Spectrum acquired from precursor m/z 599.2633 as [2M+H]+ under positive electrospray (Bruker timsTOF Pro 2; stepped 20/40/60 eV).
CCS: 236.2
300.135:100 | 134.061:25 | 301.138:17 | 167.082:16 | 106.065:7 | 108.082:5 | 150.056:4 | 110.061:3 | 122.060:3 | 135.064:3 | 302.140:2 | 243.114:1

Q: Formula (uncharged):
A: C16H17N3O3
Q: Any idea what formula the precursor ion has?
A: C32H35N6O6+
Q: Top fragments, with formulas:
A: 300.135 C16H18N3O3+; 167.082 C8H11N2O2+; 134.061 C8H8NO+
Q: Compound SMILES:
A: NC(=O)COc1cccc(NC(=O)c2cc[nH]c2C2CC2)c1
Q: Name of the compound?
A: N-[3-(carbamoylmethoxy)phenyl]-2-cyclopropyl-1H-pyrrole-3-carboxamide
